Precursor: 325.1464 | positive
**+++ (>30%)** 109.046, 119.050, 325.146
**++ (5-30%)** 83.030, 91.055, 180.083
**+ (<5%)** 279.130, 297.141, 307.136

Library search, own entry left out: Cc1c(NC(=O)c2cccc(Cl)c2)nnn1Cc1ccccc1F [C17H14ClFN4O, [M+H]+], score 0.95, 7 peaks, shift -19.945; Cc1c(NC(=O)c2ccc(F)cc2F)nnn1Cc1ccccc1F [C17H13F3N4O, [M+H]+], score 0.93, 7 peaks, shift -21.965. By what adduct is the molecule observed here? [M+H]+. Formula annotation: C18H17FN4O. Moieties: amide, benzene ring, aryl fluoride. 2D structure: n1nn(Cc2ccccc2F)c(C)c1NC(=O)c1cccc(C)c1. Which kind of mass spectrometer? Bruker timsTOF Pro 2. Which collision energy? stepped 20/40/60 eV. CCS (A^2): 179.8.
